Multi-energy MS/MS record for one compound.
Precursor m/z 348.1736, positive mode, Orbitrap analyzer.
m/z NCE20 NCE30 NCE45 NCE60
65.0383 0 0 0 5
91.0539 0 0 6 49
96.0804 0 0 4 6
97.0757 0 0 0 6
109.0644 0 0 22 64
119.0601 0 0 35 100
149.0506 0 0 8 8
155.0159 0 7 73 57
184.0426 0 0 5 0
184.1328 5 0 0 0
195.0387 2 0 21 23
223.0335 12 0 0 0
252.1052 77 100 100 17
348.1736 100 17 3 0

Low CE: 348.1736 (C18H26N3O2S+) most intense. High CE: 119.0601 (C7H7N2+) most intense.
Q: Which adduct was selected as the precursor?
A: [M+H]+
Q: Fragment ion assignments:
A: 252.1052 C13H18NO2S+, 155.0159 C7H7O2S+, 119.0601 C7H7N2+, 91.0539 C7H7+
Q: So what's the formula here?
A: C18H25N3O2S
Q: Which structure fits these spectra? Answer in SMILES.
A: CCc1nccn1CC1CCN(S(=O)(=O)c2ccc(C)cc2)CC1
